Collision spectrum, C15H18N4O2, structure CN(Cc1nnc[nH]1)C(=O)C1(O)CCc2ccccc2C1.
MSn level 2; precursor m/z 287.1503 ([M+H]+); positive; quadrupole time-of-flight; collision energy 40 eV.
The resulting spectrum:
70.0405 85
82.0406 30
113.0824 72
119.0855 13
128.0619 20
129.0700 100
147.0804 10
157.0651 26
